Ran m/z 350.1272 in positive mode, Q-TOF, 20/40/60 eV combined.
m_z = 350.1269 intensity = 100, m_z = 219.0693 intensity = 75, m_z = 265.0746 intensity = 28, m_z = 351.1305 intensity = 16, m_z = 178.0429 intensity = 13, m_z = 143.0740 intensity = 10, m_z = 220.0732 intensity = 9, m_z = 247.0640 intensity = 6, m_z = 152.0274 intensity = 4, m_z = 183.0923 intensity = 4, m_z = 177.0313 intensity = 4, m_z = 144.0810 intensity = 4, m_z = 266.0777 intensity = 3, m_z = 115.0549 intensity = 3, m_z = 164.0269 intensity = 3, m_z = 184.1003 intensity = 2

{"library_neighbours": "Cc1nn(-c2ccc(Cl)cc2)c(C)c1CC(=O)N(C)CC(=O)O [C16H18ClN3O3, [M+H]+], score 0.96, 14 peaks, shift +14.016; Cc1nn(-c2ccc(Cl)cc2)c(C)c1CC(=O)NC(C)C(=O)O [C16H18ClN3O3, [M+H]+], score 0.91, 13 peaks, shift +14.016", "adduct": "[M+H]+", "neutral_mass": "349.1193", "formula": "C17H20ClN3O3", "precursor_ion": "C17H21ClN3O3+", "fragments": "247.0640 C13H12ClN2O+; 219.0693 C12H12ClN2+; 183.0923 C12H11N2+", "smiles": "CCN(CC(=O)O)C(=O)Cc1c(C)nn(-c2ccc(Cl)cc2)c1C"}
